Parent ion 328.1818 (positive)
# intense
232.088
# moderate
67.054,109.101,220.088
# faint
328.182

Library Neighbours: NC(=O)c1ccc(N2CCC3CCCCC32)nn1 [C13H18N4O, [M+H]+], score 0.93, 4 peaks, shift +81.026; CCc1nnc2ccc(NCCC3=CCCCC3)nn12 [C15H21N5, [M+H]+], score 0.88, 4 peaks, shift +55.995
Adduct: [M+H]+
Candidate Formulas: C19H22FN3O (-0.5 ppm), C21H26ClN (-2.6 ppm), C10H25N5O7 (-2.7 ppm), C15H31Cl2NO2 (+4.1 ppm); 15 CHNOPSFCl formulas within 5 ppm
Formula: C19H22FN3O
Smiles: Cc1ccc(-n2ccnc(NCCC3=CCCCC3)c2=O)cc1F
Name: 3-{[2-(cyclohex-1-en-1-yl)ethyl]amino}-1-(3-fluoro-4-methylphenyl)-1,2-dihydropyrazin-2-one
Instrument: Orbitrap ID-X
Collision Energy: NCE 30%
